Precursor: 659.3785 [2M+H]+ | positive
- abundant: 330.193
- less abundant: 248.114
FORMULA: C17H23N5O2
FRAGMENTS: 330.193 C17H24N5O2+, 248.114 C11H14N5O2+
NAME: 2-(cyclohexyloxy)-N-[(4-ethyl-4H-1,2,4-triazol-3-yl)methyl]pyridine-4-carboxamide
SMILES: CCn1cnnc1CNC(=O)c1ccnc(OC2CCCCC2)c1
INSTRUMENT: Bruker timsTOF Pro 2
COLLISION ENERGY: 20 eV
CCS: 261.9
